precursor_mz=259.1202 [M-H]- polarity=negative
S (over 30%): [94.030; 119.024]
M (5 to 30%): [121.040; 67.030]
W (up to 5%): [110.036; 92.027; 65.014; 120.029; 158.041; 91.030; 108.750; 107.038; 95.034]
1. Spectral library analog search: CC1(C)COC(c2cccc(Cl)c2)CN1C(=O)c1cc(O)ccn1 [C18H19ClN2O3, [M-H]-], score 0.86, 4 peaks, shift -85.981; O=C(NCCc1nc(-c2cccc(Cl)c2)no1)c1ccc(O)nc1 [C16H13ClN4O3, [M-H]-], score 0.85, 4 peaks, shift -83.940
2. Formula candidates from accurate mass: C13H16N4O2 (+0.6 ppm), C8H19F3N4S (-3.0 ppm), C8H17ClN8 (+3.9 ppm), C11H21N2O3P (-5.8 ppm); 12 CHNOPSFCl formulas within 10 ppm
3. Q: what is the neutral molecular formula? C13H16N4O2
4. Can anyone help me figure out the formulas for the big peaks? 121.040 C6H5N2O-; 119.024 C6H3N2O-; 110.036 C4H4N3O-; 94.030 C5H4NO-; 67.030 C3H3N2-
5. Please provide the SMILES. CC(C)Oc1ncccc1CNC(=O)c1cc[nH]n1
6. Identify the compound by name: N-{[2-(propan-2-yloxy)pyridin-3-yl]methyl}-1H-pyrazole-3-carboxamide
7. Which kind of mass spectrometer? Bruker timsTOF Pro 2
8. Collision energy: 60 eV
9. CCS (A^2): 168.0
